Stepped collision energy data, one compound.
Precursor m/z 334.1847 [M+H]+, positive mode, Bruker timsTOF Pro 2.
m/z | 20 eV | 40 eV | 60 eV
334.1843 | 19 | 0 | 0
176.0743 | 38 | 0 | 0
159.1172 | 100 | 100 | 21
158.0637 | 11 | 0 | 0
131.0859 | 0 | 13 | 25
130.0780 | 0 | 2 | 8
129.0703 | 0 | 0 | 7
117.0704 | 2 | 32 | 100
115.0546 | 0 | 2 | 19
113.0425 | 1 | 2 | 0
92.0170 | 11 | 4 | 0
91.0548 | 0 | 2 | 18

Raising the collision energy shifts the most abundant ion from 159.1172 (C12H15+) to 117.0704 (C9H9+).
Which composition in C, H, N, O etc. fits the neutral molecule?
C19H27NO2S
Translate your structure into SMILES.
CC(NC(=O)CSCC1(C)COC1)c1ccc2c(c1)CCCC2
What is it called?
2-{[(3-methyloxetan-3-yl)methyl]sulfanyl}-N-[1-(5,6,7,8-tetrahydronaphthalen-2-yl)ethyl]acetamide
